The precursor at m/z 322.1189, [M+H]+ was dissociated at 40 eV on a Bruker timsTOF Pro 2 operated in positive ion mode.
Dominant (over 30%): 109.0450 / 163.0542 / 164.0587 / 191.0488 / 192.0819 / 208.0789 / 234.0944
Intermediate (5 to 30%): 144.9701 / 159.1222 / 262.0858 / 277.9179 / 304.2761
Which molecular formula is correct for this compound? C15H16FN3O4
Translate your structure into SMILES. C(=O)(CCN1C(=O)CC(Cc2ccc(F)cc2)C1=O)NC(N)=O
